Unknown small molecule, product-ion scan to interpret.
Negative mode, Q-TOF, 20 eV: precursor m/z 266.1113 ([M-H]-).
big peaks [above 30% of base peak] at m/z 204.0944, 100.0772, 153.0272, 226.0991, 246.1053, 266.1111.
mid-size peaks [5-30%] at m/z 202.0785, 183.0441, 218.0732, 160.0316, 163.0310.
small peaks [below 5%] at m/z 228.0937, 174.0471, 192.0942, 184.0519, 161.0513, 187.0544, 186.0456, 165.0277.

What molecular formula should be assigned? C13H15F2N3O
Groups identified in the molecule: amide, aniline nitrogen, nitrile, benzene ring, aryl fluoride
Proposed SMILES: CCCNC(=O)CCNc1c(F)cc(C#N)cc1F
